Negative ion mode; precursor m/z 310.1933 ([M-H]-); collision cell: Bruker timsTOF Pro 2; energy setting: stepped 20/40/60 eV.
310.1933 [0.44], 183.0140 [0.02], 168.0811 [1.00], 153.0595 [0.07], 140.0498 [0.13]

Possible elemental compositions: C11H27ClFN7 (+1.7 ppm), C19H25N3O (+2.6 ppm), C18H30ClNO (-3.3 ppm), C9H23F2N9O (+3.9 ppm); 15 CHNOPSFCl formulas within 10 ppm. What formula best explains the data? C19H25N3O. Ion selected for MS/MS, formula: C19H24N3O-. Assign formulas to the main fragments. 168.0811 C12H10N-, 153.0595 C11H7N-, 140.0498 C10H6N-. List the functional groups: amide; tertiary amine; benzene ring; indole. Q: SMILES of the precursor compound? CCN(CC)C(=O)CN1CC=C(c2c[nH]c3ccccc23)CC1.
